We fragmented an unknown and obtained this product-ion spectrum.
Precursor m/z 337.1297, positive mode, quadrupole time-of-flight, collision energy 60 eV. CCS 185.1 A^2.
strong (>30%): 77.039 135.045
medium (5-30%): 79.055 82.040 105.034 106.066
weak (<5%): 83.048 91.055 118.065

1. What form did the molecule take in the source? [M+H]+
2. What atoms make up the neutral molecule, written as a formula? C18H16N4O3
3. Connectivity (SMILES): c1cccc(N(Cc2ccc3c(c2)OCO3)C(=O)Cn2cncn2)c1
4. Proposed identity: N-[(1,3-dioxaindan-5-yl)methyl]-N-phenyl-2-(1H-1,2,4-triazol-1-yl)acetamide
